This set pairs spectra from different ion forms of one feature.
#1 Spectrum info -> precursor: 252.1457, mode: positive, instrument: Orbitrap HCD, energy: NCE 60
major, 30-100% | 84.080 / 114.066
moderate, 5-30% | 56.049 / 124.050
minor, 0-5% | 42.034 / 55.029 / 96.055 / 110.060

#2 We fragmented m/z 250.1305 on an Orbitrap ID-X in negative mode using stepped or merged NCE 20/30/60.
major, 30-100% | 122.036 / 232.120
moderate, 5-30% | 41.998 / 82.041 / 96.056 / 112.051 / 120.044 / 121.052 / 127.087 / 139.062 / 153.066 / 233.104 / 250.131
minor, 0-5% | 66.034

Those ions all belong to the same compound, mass 251.1384 from 252.1457 as [M+H]+, 251.1378 from 250.1305 as [M-H]-.
Provide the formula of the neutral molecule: C11H17N5O2
Identify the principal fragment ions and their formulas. from the [M+H]+ precursor, 124.050 C5H6N3O+; 96.055 C4H6N3+; 84.080 C5H10N+; 56.049 C3H6N+; 42.034 C2H4N+
In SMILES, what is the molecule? Cc1nc(CC(=O)N2CCCCC2C(N)=O)n[nH]1
